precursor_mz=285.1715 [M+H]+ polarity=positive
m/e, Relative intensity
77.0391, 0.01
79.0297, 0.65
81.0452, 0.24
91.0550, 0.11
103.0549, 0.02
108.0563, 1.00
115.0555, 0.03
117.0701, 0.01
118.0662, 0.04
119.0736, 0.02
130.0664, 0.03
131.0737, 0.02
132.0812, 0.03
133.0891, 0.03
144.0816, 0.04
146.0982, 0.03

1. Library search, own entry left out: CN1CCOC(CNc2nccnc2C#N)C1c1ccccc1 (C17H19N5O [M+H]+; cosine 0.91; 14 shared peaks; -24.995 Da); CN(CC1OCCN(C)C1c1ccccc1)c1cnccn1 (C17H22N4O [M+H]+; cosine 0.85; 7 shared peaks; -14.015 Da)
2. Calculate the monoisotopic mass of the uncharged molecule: 284.1637
3. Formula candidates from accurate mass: C16H20N4O (+1.8 ppm), C11H20F4N4 (+6.4 ppm), C15H24O5 (+6.5 ppm), C12H26ClFN2O2 (-8.7 ppm), C10H25ClN4O3 (+9.5 ppm); 16 CHNOPSFCl formulas within 10 ppm
4. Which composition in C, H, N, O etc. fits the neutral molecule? C16H20N4O
5. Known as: N-{[(2S,3S)-4-methyl-3-phenylmorpholin-2-yl]methyl}pyrazin-2-amine
6. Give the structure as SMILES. CN1CCOC(CNc2cnccn2)C1c1ccccc1
7. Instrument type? Bruker timsTOF Pro 2
8. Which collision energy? 60 eV
9. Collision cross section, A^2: 165.1
